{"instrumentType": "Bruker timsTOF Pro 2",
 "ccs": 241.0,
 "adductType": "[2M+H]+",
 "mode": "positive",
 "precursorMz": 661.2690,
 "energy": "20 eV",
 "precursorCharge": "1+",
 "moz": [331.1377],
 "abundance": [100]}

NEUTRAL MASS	330.1304
FORMULA	C14H17F3N4O2
FRAGMENTS	331.1377 C14H18F3N4O2+
